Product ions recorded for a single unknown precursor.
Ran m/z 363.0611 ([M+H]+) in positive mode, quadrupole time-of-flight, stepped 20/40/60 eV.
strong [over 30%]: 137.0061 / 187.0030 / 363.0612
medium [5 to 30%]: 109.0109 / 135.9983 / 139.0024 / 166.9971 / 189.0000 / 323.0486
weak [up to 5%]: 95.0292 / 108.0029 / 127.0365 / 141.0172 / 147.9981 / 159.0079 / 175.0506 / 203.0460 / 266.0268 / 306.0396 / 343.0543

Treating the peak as [M+H]+ leaves a neutral of 363.0611 - 1.0073 = 362.0538 Da.
Of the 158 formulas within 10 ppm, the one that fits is C17H12F2N2O3S (+0.4 ppm, RDBE 12).
Explained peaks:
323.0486 C17H11N2O3S+, loss of F2H2
187.0030 C8H5F2OS+, loss of C9H8N2O2
137.0061 C7H5OS+, loss of C10H8F2N2O2
135.9983 C7H4OS+, loss of C10H9F2N2O2
109.0109 C6H5S+, loss of C11H8F2N2O3
Which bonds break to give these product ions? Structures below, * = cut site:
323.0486 *C(*)Sc1ccc(C(=O)Nc2ccc3c(c2)C(=O)N(C)C3=O)cc1
187.0030 *C(=O)c1ccc(SC(F)F)cc1
137.0061 *Sc1ccc(C(*)=O)cc1
135.9983 *Sc1ccc(C(*)=O)cc1
The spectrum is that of 4-[(difluoromethyl)sulfanyl]-N-(2-methyl-1,3-dioxo-2,3-dihydro-1H-isoindol-5-yl)benzamide, C17H12F2N2O3S, SMILES CN1C(=O)c2ccc(NC(=O)c3ccc(SC(F)F)cc3)cc2C1=O.
